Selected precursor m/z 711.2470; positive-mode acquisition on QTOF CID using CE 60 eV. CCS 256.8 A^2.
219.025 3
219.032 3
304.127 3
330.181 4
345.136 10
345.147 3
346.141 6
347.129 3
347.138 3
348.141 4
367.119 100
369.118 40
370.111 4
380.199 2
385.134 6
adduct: [2M+Na]+
formula: C19H21ClN2O2
groups: amide, benzene ring, aryl chloride
smiles: Cc1noc(C)c1CC(=O)N1CC2(CCCC2)c2cccc(Cl)c21
